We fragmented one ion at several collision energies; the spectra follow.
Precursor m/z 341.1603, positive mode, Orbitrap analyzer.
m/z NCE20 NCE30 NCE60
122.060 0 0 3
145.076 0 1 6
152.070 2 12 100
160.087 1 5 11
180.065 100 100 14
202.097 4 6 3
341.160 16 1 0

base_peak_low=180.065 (C9H10NO3+); base_peak_high=152.070 (C8H10NO2+)
adduct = [M+H]+
fragments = 180.065 C9H10NO3+, 160.087 C9H10N3+, 152.070 C8H10NO2+
formula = C18H20N4O3
smiles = COc1cn(CC(=O)NCc2nc3ccccc3n2C)c(C)cc1=O
